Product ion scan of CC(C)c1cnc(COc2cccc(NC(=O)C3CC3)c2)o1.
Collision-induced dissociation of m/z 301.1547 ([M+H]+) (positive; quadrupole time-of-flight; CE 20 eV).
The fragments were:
'301.155': 53; '283.145': 5; '233.129': 26; '178.087': 16; '124.076': 100; '96.081': 3; '82.066': 5
